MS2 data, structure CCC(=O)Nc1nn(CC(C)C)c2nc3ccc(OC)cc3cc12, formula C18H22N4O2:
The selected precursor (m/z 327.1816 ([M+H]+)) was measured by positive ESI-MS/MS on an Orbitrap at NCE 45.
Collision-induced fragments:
mass | Height
--- | ---
198.066 | 2
200.070 | 2
214.085 | 2
215.093 | 100
253.109 | 16
271.119 | 50
271.155 | 19
327.182 | 41
